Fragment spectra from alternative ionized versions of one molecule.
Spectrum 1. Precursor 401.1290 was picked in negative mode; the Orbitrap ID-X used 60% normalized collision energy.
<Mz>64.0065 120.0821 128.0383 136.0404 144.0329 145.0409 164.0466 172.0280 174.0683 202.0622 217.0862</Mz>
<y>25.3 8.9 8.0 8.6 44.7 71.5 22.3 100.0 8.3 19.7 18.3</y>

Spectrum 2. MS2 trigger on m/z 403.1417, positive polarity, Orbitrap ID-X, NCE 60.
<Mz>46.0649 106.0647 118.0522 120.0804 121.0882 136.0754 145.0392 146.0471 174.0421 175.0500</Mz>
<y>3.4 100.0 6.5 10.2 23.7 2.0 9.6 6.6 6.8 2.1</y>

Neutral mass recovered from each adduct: 402.1363 from 401.1290 as [M-H]-, 402.1344 from 403.1417 as [M+H]+.
- What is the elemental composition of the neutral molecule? C19H22N4O4S
- Interpreted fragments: from the [M+H]+ precursor, 174.0421 C9H6N2O2+; 146.0471 C8H6N2O+; 121.0882 C8H11N+; 120.0804 C8H10N+; 106.0647 C7H8N+
- Enter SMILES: c1(-c2cc(S(=O)(=O)N(CC)c3ccccc3)c(C)o2)[nH]ncc1C(=O)N(C)C
- Name: 5-{4-[ETHYL(PHENYL)SULFAMOYL]-5-METHYLFURAN-2-YL}-N,N-DIMETHYL-1H-PYRAZOLE-4-CARBOXAMIDE
